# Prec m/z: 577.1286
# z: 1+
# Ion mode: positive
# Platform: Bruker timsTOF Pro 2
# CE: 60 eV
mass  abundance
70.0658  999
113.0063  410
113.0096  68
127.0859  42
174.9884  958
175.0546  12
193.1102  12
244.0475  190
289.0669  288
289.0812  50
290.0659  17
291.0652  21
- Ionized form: [2M+H]+
- Which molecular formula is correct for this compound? C11H16N2O3S2
- Main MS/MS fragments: 289.0669 C11H17N2O3S2+, 174.9884 C6H7O2S2+, 70.0658 C4H8N+
- Which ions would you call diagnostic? 70.0658 = pyrrolinium (proline/pyrrolidine immonium)
- Elucidated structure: c1cc(S(C)(=O)=O)sc1CNC(=O)C1CCCN1
- What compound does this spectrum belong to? N-[(5-methanesulfonylthiophen-2-yl)methyl]pyrrolidine-2-carboxamide
